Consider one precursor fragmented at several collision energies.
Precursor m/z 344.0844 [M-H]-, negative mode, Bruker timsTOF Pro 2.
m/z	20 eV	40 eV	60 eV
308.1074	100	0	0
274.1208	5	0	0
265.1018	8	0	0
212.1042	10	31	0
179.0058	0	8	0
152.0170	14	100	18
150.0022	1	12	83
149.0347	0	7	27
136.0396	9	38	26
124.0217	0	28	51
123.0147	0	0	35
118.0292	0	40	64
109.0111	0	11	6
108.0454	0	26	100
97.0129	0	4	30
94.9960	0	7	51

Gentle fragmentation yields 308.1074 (C14H18N3O3S-) as the main ion, while stronger fragmentation makes 108.0454 (C6H6NO-) the main ion.
Question: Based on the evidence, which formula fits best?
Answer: C14H20ClN3O3S
Question: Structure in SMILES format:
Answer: O=C(Cc1ccc(Cl)s1)NCC(=O)NCCN1CCOCC1
Question: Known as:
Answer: 2-[2-(5-chlorothiophen-2-yl)acetamido]-N-[2-(morpholin-4-yl)ethyl]acetamide
